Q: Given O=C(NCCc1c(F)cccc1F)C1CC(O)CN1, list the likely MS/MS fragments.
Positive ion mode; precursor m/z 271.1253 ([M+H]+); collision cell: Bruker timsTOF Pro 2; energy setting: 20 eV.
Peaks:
68.0500 0.03 <C4H6N+> | 86.0605 1.00 <C4H8NO+> | 141.0519 0.08 <C8H7F2+> | 158.0784 0.36 <C8H10F2N+> | 253.1159 0.03 <C13H15F2N2O+> | 271.1257 0.68 <C13H17F2N2O2+>
